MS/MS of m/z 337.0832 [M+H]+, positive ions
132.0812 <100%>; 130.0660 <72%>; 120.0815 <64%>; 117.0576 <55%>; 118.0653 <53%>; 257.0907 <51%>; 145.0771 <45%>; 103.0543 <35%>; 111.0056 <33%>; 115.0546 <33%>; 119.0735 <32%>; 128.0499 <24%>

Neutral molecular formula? C13H15F3N2O3S
Structural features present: amide, sulfonamide, benzene ring, trifluoromethyl
What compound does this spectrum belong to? 3,3,3-trifluoro-N-(2-methanesulfonyl-1,2,3,4-tetrahydroisoquinolin-5-yl)propanamide
Can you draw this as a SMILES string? CS(=O)(=O)N1CCc2c(cccc2NC(=O)CC(F)(F)F)C1
Which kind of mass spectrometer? Bruker timsTOF Pro 2
Energy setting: 60 eV
CCS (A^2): 162.3
